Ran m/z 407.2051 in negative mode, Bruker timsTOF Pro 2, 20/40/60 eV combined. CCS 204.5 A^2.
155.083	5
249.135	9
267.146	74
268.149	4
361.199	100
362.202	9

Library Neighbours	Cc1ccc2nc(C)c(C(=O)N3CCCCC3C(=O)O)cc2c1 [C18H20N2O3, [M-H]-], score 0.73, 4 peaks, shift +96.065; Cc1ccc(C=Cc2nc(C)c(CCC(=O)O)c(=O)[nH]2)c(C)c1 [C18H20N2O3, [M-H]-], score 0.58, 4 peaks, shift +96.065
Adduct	[M+HCOO]-
Candidate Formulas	C17H26N6O3 (+0.7 ppm), C13H30F3N4O2P (+2.9 ppm), C21H30O5 (-6.7 ppm), C15H25F3N6O (+7.5 ppm); 40 CHNOPSFCl formulas within 10 ppm
Formula	C17H26N6O3
Smiles	Cc1n[nH]cc1CNC(=O)NC(c1nc(C(C)C)no1)C1CCOCC1
Name	3-[(3-methyl-1H-pyrazol-4-yl)methyl]-1-[(oxan-4-yl)[3-(propan-2-yl)-1,2,4-oxadiazol-5-yl]methyl]urea
